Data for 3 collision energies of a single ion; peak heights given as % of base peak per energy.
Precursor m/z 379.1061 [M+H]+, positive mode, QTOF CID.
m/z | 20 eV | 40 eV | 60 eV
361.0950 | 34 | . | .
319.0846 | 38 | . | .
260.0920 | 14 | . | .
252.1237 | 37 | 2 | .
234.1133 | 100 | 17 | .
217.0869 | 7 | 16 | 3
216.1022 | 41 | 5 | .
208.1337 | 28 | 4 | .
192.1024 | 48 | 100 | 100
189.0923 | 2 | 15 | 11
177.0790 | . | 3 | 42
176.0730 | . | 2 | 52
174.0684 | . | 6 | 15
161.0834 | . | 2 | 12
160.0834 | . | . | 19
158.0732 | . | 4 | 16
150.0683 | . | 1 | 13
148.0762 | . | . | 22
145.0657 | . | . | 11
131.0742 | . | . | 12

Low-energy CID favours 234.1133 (C13H16NO3+), whereas high-energy CID favours 192.1024 (C11H14NO2+).
Q: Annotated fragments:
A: 361.0950 C18H18ClN2O4+, 319.0846 C16H16ClN2O3+, 260.0920 C14H14NO4+, 252.1237 C13H18NO4+, 234.1133 C13H16NO3+, 217.0869 C13H13O3+, 216.1022 C13H14NO2+, 208.1337 C12H18NO2+
Q: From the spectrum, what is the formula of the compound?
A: C18H19ClN2O5
Q: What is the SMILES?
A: C(=O)(c1cc(Cl)c[nH]1)N1CCc2cc(OC)c(OC)cc2C1CC(=O)O
